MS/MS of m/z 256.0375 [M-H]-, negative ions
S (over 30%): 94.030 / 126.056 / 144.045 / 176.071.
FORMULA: C11H12ClNO4
FRAGMENTS: 176.071 C10H10NO2-; 144.045 C9H6NO-
SMILES: COC(C)C(=O)Nc1ccc(Cl)c(C(=O)O)c1
INSTRUMENT: Orbitrap ID-X
COLLISION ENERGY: NCE 60%
